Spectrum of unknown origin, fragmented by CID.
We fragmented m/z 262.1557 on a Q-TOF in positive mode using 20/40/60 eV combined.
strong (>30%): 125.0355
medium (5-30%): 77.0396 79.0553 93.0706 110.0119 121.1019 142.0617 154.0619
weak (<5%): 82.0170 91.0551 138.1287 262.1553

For [M+H]+ the neutral molecule weighs 262.1557 - 1.0073 = 261.1484.
Within 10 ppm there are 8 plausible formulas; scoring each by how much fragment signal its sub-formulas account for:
C11H20FN3O3 -1.7 ppm, 32%
C14H19N3O2 +2.7 ppm, 100%
C12H24NO3P -3.7 ppm, 20%
C9H20ClN7 +5.9 ppm, 33%
C7H16FN9O +8.6 ppm, 26%
Discriminating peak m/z 110.0119: C14H19N3O2 explains as C4H2N2O2+; C9H20ClN7 has no candidate.
Taking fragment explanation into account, C14H19N3O2 ranks highest (+2.7 ppm; RDBE 7).
Assigned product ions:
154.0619 C6H8N3O2+, loss of C8H12
142.0617 C5H8N3O2+, loss of C9H12
125.0355 C5H5N2O2+, loss of C9H15N
121.1019 C9H13+, loss of C5H7N3O2
110.0119 C4H2N2O2+, loss of C10H18N
93.0706 C7H9+, loss of C7H11N3O2
91.0551 C7H7+, loss of C7H13N3O2
79.0553 C6H7+, loss of C8H13N3O2
77.0396 C6H5+, loss of C8H15N3O2
The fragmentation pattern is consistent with C1CCC12CN(C(=O)c1cc(OC)[nH]n1)C2C1CC1, formula C14H19N3O2.
Stereo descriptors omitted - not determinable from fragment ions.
